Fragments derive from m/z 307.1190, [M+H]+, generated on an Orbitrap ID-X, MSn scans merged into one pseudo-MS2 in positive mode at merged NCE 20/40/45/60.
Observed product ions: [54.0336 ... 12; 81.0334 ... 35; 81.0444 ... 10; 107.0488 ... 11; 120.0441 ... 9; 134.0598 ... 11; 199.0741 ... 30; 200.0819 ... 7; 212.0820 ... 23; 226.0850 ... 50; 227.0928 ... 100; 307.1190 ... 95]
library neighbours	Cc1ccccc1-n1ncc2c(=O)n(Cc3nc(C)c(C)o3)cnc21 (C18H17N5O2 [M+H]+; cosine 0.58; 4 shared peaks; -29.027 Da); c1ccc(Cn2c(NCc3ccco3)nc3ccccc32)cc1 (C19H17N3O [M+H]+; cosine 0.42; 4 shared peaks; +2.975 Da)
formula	C17H14N4O2
fragments	227.0928 C12H11N4O+; 212.0820 C12H10N3O+; 81.0334 C5H5O+
rdbe	13
name	IRAK inhibitor 2
smiles	Oc1ccc(-c2cnc3ccc(NCc4ccco4)nn23)cc1
